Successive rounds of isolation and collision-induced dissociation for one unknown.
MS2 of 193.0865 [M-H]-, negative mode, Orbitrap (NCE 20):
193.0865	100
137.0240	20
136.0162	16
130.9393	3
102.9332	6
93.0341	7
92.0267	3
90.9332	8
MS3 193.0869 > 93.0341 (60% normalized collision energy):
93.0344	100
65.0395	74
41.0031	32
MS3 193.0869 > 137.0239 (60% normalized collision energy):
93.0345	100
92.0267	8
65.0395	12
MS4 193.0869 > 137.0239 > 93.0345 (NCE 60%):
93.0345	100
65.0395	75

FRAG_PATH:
C11H13O3- -(C5H8O2)-> C6H5O-
C11H13O3- -(C4H8)-> C7H5O3- -(CO2)-> C6H5O-
- Predicted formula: C11H14O3
- Structure, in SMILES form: c1(O)ccc(C(=O)OCCCC)cc1
- Can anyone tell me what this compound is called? Butyl 4-hydroxybenzoate
